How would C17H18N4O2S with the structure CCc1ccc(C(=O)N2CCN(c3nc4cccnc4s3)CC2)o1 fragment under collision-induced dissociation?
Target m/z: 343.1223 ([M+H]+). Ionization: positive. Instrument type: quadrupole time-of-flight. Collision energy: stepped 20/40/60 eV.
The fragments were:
moz = [123.045, 343.123, 247.066, 192.103, 108.021]
RelativeIntensity = [100, 56, 12, 7, 2]
annotation = ["C7H7O2+", "C17H19N4O2S+", "C11H11N4OS+", "C11H14NO2+", ""]
Ion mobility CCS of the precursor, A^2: 178.1
